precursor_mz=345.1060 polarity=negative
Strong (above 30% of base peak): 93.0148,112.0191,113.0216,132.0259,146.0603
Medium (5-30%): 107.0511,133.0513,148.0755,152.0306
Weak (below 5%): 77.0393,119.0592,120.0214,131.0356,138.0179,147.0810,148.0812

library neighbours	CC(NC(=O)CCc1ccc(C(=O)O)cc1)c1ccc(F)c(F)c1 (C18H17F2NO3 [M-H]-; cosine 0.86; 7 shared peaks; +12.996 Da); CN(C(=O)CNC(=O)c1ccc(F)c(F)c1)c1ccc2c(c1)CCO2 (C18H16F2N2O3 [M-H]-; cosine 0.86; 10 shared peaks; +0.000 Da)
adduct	[M-H]-
formula	C18H16F2N2O3
smiles	CN(C(=O)CNC(=O)c1cc(F)cc(F)c1)c1ccc2c(c1)CCO2
instrument	Bruker timsTOF Pro 2
collision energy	60 eV
ccs	174.4
